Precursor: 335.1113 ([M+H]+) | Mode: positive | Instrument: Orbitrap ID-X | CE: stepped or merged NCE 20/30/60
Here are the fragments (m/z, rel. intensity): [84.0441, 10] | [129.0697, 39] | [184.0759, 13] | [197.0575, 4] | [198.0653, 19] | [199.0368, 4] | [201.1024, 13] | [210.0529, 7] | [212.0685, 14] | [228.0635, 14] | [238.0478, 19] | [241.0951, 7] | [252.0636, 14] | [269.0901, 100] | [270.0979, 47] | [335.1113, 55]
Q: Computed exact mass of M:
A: 334.1041
Q: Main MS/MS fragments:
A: 270.0979 C13H13F3N2O+, 269.0901 C13H12F3N2O+, 238.0478 C12H7F3NO+
Q: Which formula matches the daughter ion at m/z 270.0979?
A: C13H13F3N2O+
Q: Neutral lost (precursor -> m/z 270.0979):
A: C3HN2
Q: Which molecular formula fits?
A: C16H13F3N4O
Q: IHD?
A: 11
Q: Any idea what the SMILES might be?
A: Cc1nn(C)c2c1C(c1ccc(C(F)(F)F)cc1)C(C#N)=C(N)O2
Q: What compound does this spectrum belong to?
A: BQU57
